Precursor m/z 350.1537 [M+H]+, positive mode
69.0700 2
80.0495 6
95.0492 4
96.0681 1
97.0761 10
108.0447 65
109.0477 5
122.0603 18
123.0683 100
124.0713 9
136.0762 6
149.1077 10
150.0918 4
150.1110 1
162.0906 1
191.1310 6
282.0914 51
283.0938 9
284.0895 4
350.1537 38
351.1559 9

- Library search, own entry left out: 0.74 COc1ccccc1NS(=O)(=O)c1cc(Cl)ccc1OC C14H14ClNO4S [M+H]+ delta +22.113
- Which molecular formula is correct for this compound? C17H23N3O3S
- Peak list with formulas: 282.0914 C12H16N3O3S+, 191.1310 C12H17NO+, 150.0918 C9H12NO+, 123.0683 C7H9NO+, 122.0603 C7H8NO+, 97.0761 C5H9N2+, 95.0492 C6H7O+, 80.0495 C5H6N+
- Substructure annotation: methoxy, aniline nitrogen, sulfonamide, benzene ring, imidazole
- Identify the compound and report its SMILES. O=S(=O)(c1cn(C)c(C)n1)N(c1ccc(OC)cc1)C(C)C1CC1
- MS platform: Bruker timsTOF Pro 2
- Collision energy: stepped 20/40/60 eV
- Collision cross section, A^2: 180.2
